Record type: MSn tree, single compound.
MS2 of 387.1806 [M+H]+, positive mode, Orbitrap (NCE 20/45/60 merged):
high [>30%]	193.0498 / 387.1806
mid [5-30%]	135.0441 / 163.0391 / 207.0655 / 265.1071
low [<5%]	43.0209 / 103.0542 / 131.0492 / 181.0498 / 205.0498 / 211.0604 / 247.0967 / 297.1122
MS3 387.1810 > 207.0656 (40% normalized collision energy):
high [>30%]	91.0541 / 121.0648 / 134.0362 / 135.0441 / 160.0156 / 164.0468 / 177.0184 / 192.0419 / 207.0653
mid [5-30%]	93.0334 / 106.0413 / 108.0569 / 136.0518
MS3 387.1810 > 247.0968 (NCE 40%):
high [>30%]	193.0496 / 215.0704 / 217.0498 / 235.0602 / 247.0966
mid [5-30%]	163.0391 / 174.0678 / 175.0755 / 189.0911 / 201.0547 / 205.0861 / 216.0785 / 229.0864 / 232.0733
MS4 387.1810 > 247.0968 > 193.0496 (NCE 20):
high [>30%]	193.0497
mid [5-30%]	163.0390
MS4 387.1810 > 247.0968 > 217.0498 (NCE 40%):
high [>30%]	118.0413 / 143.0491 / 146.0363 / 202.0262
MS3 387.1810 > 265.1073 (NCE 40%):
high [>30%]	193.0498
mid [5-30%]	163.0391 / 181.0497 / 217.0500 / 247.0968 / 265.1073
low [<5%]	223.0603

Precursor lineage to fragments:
C22H27O6+ -(C11H16O2)-> C11H11O4+
C22H27O6+ -(C8H12O2)-> C14H15O4+ -(C4H6)-> C10H9O4+
C22H27O6+ -(C8H12O2)-> C14H15O4+ -(C2H6)-> C12H9O4+
C22H27O6+ -(C8H10O)-> C14H17O5+
Q: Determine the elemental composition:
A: C22H26O6
Q: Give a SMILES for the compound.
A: COc1cc(OC)c2c(c1CC(O)C(C)(C)O)OC(c1ccccc1)CC2=O
